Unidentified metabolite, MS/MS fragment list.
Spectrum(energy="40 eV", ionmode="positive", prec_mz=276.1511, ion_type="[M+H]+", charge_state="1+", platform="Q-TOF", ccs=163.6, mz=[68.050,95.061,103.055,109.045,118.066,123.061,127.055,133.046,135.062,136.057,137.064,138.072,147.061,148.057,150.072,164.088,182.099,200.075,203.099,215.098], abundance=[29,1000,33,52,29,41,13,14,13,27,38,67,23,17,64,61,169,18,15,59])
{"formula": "C15H18FN3O", "groups": "tertiary amine, benzene ring, morpholine, pyrazole, aryl fluoride", "name": "2-(2-fluorophenyl)-4-[(4-methyl-1H-pyrazol-3-yl)methyl]morpholine", "smiles": "Cc1c[nH]nc1CN1CCOC(c2ccccc2F)C1"}
